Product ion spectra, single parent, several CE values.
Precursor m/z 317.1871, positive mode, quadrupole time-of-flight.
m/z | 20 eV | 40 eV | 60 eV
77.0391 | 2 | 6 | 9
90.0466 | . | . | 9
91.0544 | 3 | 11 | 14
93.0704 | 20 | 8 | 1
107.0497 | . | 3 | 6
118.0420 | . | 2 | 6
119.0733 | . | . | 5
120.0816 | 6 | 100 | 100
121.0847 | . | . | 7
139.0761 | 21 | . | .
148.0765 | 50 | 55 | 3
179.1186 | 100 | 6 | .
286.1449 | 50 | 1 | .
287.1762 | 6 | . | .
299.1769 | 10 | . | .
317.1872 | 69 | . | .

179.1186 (C10H15N2O+) rules the low-energy spectrum, and 120.0816 (C8H10N+) rules the high-energy one.
Precursor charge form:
[M+H]+
Major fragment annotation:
286.1449 C17H20NO3+; 179.1186 C10H15N2O+; 148.0765 C9H10NO+; 139.0761 C8H11O2+; 120.0816 C8H10N+; 93.0704 C7H9+; 91.0544 C7H7+
From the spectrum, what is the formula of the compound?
C18H24N2O3
Write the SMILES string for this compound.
CNC(=O)c1ccc(CN(C)C(=O)C2CC23CCOCC3)cc1
Which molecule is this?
N-methyl-N-{[4-(methylcarbamoyl)phenyl]methyl}-6-oxaspiro[2.5]octane-1-carboxamide
